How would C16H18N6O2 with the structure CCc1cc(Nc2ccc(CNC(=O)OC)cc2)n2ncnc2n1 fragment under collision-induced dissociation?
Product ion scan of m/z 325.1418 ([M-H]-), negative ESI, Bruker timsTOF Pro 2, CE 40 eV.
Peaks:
# above 30% of base peak
147.0664	238.1095	250.1098
# 5-30%
74.0242	144.0435	170.0819	184.0658	208.0903	282.1377
# below 5%
325.1441
